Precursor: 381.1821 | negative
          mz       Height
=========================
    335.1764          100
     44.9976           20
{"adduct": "[M+HCOO]-", "neutral_mass": "336.1838", "formula": "C21H24N2O2", "smiles": "CCN1C(=O)CCc2cc(NC(=O)CCCc3ccccc3)ccc21", "instrument": "Orbitrap ID-X", "collision_energy": "NCE 15"}
